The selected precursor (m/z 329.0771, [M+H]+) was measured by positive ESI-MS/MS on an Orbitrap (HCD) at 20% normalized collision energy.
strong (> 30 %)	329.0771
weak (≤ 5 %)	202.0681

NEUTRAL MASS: 328.0704
CANDIDATE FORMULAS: C16H12N2O6 (+0.9 ppm), C17H16N2OS2 (-1.8 ppm), C12H16F3O5P (+3.3 ppm), C12H19F2O4PS (-3.5 ppm); 48 CHNOPSFCl formulas within 5 ppm
FORMULA: C17H16N2OS2
PRECURSOR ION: C17H17N2OS2+
GROUPS: amide, benzene ring, thiophene, thiazole
SMILES: Cc1ccccc1-c1nc(C)c(CNC(=O)c2ccsc2)s1
